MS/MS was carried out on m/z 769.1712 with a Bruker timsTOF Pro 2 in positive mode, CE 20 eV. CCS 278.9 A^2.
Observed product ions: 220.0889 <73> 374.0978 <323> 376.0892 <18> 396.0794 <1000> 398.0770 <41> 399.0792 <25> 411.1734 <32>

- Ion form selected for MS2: [2M+Na]+
- Composition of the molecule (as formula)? C18H16FN3O3S
- Predicted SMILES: Cc1cc(F)ccc1-n1ccc(C(=O)NC(CC(=O)O)c2ccsc2)n1
